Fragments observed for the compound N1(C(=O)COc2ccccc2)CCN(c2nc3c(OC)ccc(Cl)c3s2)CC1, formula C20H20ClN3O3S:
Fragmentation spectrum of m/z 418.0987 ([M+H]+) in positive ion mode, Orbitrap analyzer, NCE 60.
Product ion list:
	79.054|41%
	95.049|42%
	107.049|48%
	211.010|78%
	211.981|17%
	213.001|26%
	215.004|25%
	224.989|23%
	225.997|23%
	227.004|100%
	239.004|66%
	241.020|34%
